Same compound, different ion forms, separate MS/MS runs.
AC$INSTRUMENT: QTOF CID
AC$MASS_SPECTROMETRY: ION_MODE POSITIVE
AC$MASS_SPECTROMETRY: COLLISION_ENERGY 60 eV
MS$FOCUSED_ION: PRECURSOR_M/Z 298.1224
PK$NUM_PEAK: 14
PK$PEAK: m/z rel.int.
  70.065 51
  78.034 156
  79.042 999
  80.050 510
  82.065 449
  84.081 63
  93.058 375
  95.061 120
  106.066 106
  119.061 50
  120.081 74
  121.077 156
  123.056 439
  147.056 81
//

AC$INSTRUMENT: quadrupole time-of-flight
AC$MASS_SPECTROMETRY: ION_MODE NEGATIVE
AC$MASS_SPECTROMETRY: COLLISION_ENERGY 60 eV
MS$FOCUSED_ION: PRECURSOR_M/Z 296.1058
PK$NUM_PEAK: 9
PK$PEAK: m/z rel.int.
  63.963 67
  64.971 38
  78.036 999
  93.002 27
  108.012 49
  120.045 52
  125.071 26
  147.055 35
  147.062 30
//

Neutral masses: 297.1151 from 298.1224 as [M+H]+, 297.1131 from 296.1058 as [M-H]-.
Question: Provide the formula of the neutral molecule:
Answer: C13H19N3O3S
Question: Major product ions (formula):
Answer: from the [M+H]+ precursor, 123.056 C6H7N2O+; 93.058 C6H7N+; 82.065 C5H8N+; 80.050 C5H6N+; 79.042 C5H5N+
Question: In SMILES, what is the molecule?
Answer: c1cc(C(=O)NC2CCN(S(=O)(=O)CC)CC2)ccn1
Question: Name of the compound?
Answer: N-[1-(ethanesulfonyl)piperidin-4-yl]pyridine-4-carboxamide
